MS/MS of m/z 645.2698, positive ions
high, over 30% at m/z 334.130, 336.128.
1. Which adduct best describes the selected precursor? [2M+Na]+
2. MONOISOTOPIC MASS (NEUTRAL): 311.1401
3. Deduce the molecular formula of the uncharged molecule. C15H22ClN3O2
4. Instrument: Bruker timsTOF Pro 2
5. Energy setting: stepped 20/40/60 eV
6. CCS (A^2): 240.0
